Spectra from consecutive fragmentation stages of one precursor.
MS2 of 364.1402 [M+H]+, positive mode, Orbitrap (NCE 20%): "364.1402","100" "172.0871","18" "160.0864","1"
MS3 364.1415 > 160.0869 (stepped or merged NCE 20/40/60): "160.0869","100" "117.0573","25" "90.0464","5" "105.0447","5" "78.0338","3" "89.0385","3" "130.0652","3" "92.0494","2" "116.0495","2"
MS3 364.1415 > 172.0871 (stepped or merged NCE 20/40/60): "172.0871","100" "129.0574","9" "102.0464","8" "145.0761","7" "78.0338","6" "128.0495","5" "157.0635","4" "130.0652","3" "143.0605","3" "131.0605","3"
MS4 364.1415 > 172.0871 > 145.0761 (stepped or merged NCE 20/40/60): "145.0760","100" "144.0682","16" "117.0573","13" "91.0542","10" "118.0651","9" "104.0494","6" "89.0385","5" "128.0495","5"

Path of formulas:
C19H18N5O3+ -(C10H8N2O3)-> C9H10N3+
C19H18N5O3+ -(C9H8N2O3)-> C10H10N3+ -(CHN)-> C9H9N2+
Give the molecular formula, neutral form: C19H17N5O3
Canonical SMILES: Cn1nc(-c2cccnc2)cc1CNC(=O)Cn1c(=O)oc2ccccc21
